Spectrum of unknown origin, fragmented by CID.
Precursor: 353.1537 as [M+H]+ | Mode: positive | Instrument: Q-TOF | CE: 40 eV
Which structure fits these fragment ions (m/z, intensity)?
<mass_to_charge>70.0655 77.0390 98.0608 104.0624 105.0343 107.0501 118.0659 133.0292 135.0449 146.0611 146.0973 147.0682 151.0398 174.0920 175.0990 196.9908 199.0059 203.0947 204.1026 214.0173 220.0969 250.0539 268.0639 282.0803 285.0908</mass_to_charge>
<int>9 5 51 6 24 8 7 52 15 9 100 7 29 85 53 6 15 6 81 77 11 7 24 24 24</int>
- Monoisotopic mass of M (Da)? 352.1457
- Candidate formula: C17H24N2O4S
- Count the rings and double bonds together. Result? 7
- Proposed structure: COc1ccc(C(=O)N2CCCC2)cc1S(=O)(=O)NC1CCCC1
- Title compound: N-cyclopentyl-2-methoxy-5-(pyrrolidine-1-carbonyl)benzene-1-sulfonamide
